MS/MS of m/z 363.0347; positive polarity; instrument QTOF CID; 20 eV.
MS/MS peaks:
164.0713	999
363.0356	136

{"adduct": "[M+H]+", "formula": "C16H15BrN2O3", "fragments": "164.0713 C9H10NO2+", "groups": "amide; aniline nitrogen; benzene ring; aryl bromide", "name": "N-(4-bromophenyl)-2-[(2,3-dihydro-1,4-benzodioxin-5-yl)amino]acetamide", "smiles": "O=C(CNc1cccc2c1OCCO2)Nc1ccc(Br)cc1"}
